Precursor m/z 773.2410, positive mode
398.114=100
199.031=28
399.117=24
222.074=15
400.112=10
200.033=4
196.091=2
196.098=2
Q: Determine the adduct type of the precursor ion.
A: [2M+Na]+
Q: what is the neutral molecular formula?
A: C18H21N3O4S
Q: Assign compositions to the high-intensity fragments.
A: 398.114 C18H21N3NaO4S+; 222.074 C9H13NNaO4+
Q: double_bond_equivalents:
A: 10
Q: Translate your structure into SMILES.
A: COC(=O)CC1(NC(=O)Nc2ncc(-c3ccccc3)s2)CCOCC1
Q: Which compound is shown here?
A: methyl 2-(4-{[(5-phenyl-1,3-thiazol-2-yl)carbamoyl]amino}oxan-4-yl)acetate
Q: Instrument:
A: Bruker timsTOF Pro 2
Q: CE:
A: stepped 20/40/60 eV
Q: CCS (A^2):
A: 276.8
